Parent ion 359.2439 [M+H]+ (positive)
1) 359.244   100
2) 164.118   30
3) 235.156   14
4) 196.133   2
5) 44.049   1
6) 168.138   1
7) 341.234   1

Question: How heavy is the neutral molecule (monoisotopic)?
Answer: 358.2369
Question: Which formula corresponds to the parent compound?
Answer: C20H30N4O2
Question: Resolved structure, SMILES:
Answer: CC(NC(=O)CC1CCCCC1)C(=O)NC1CCN(c2ccccn2)C1
Question: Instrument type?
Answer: Orbitrap ID-X
Question: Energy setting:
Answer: NCE 20
